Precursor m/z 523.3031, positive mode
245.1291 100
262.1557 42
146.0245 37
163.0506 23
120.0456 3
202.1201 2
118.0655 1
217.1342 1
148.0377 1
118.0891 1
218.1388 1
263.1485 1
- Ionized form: [2M+H]+
- Molecular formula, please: C14H19N3O2
- Formula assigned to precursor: C28H39N6O4+
- Top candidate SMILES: CC1CCCN(C(=O)c2cccc(NC(N)=O)c2)C1
- Instrument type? Bruker timsTOF Pro 2
- Collision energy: 60 eV
- Collision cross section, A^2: 223.2
